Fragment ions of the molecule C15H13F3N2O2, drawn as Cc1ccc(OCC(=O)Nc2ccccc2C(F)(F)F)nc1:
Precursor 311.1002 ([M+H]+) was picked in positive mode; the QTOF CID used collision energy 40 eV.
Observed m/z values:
65.0391 2
78.0325 2
92.0497 25
94.0658 65
122.0604 100
150.0558 40
